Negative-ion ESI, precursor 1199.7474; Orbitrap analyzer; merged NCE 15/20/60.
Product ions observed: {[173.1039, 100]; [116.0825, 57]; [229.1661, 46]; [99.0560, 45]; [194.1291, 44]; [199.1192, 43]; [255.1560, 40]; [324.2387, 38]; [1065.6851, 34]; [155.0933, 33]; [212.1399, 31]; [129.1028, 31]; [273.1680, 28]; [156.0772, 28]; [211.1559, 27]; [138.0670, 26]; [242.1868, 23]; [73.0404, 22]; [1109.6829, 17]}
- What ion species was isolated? [M+HCOO]-
- Mass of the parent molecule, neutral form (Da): 1154.7499
- Which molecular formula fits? C52H98N16O13
- State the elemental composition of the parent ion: C53H99N16O15-
- Peak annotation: 242.1868 C12H24N3O2-
- Class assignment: Polypeptides
- 2D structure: CCC(C)CCCC(=O)NC(CCN)C(=O)NC(C(=O)NC(CCN)C(=O)NC1CCNC(=O)C(C(C)O)NC(=O)C(CCN)NC(=O)C(CCN)NC(=O)C(CC(C)C)NC(=O)C(CC(C)C)NC(=O)C(CCN)NC1=O)C(C)O
- What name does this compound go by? colistin
- Has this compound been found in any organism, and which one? Rhizopus arrhizus
